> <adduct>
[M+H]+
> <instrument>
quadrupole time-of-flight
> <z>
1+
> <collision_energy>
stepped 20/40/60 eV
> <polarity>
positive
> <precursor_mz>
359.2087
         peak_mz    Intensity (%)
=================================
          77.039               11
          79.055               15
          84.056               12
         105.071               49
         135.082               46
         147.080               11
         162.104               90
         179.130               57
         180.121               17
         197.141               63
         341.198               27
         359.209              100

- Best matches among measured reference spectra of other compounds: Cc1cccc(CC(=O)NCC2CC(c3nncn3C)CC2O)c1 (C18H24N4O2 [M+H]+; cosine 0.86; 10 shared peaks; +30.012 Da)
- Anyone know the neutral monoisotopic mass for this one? 358.2005
- Molecular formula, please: C19H26N4O3
- Peak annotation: 341.198 C19H25N4O2+, 197.141 C9H17N4O+, 179.130 C9H15N4+, 162.104 C9H12N3+, 135.082 C9H11O+, 105.071 C8H9+, 84.056 C3H6N3+, 79.055 C6H7+
- Which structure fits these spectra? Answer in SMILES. COc1ccc(C)cc1CC(=O)NCC1CC(c2nncn2C)CC1O
